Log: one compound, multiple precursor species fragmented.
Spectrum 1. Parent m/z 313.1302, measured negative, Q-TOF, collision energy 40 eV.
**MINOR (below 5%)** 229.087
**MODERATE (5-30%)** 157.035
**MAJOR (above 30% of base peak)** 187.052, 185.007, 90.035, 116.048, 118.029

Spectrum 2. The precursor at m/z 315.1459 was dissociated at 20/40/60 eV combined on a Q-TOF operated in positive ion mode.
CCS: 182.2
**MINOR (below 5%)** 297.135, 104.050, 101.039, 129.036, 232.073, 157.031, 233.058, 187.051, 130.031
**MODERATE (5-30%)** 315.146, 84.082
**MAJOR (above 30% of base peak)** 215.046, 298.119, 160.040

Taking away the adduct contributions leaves 314.1375 from 313.1302 as [M-H]-; 314.1386 from 315.1459 as [M+H]+.
{"formula": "C16H18N4O3", "fragments": "from the [M+H]+ precursor, 298.119 C16H16N3O3+; 297.135 C16H17N4O2+; 232.073 C11H10N3O3+; 215.046 C11H7N2O3+; 84.082 C5H10N+", "smiles": "NC1(CNC(=O)c2cc(-c3ccc4c(c3)OCO4)[nH]n2)CCC1"}
